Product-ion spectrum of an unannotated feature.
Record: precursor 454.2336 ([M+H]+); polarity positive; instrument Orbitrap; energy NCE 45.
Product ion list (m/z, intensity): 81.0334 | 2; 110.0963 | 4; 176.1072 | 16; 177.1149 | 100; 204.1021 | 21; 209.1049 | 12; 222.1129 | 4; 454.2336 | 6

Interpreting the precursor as [M+H]+ gives M = 454.2336 - 1.0073, i.e. 453.2263 Da.
5 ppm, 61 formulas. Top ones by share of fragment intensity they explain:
C25H31N3O5 -0.1 ppm, 100%
C18H31N9O3S -1.6 ppm, 100%
C20H32ClN7O3 +1.8 ppm, 100%
Parsimony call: C25H31N3O5 (-0.1 ppm, RDBE 12) beats C18H31N9O3S, which covers the fragments equally but needs more heteroatom kinds.
The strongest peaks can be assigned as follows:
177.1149 C11H15NO+, loss of C14H17N2O4
176.1072 C11H14NO+, loss of C14H18N2O4
Annotated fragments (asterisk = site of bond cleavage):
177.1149 *c1cc(OC)nc(C2CCCC2)c1
176.1072 *c1cc(OC)nc(C2CCCC2)c1
Matched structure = Cenerimod, C25H31N3O5, C1CCCC1c1cc(-c2nc(-c3cc(C)c(OCC(O)CO)c(CC)c3)no2)cc(OC)n1
